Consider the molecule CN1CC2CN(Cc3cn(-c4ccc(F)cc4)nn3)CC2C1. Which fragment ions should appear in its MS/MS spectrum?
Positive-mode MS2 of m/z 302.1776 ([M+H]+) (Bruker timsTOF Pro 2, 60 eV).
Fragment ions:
mz	int	ion
101.039	100
162.078	95
148.056	63
135.048	47
95.029	42	C6H4F+
75.023	40	C6H3+
135.067	23
128.050	23
146.040	22
121.049	19
93.045	18
96.081	18	C6H10N+
